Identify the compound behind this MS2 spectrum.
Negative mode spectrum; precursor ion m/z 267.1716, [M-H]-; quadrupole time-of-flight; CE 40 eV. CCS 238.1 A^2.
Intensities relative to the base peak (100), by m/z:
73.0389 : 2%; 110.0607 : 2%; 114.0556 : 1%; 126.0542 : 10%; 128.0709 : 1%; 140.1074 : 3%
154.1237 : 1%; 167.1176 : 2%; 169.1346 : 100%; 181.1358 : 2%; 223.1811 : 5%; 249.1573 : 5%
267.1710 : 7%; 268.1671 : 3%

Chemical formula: C14H24N2O3. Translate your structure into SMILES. CC1CCC(NC(=O)CN2CCC(C(=O)O)C2)CC1. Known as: 1-{[(4-methylcyclohexyl)carbamoyl]methyl}pyrrolidine-3-carboxylic acid.
